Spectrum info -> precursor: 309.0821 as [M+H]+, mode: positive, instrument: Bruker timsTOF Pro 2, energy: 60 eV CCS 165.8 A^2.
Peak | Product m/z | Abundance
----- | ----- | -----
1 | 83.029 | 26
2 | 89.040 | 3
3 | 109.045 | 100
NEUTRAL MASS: 308.0743
FORMULA: C13H13FN4O2S
PRECURSOR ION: C13H14FN4O2S+
FRAGMENTS: 109.045 C7H6F+
RDBE: 9
SMILES: CCn1ncc(C#N)c1NS(=O)(=O)Cc1ccccc1F
